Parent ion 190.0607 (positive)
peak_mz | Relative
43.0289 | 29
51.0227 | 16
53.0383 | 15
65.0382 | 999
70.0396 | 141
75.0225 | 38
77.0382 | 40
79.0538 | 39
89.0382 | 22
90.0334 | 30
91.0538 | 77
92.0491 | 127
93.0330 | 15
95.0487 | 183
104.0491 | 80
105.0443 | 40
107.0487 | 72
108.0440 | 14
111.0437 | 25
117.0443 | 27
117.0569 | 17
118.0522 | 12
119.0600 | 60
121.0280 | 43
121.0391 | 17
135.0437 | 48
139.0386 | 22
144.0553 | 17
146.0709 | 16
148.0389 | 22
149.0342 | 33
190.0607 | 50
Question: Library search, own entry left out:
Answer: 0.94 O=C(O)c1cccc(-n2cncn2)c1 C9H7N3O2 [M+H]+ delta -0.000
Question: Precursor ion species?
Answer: [M+H]+
Question: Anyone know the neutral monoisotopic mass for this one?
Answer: 189.0538
Question: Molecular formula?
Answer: C9H7N3O2
Question: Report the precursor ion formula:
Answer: C9H8N3O2+
Question: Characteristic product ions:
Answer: 77.0382 = phenyl
Question: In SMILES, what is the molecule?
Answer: O=C(O)c1ccc(-n2cncn2)cc1
Question: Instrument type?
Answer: Orbitrap ID-X
Question: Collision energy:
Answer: NCE 60
